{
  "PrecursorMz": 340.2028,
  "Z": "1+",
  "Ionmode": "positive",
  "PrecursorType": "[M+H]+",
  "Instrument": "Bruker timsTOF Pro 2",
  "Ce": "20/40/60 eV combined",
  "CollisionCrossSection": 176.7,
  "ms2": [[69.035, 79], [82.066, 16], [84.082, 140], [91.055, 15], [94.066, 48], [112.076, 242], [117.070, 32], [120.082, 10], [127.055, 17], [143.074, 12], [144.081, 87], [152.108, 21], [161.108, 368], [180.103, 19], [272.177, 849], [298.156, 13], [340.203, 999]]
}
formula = C20H25N3O2
rdbe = 10
groups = amide, benzene ring, piperidine
smiles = c1ccccc1CCCc1noc(C2CCN(C(=O)C3CC3)CC2)n1
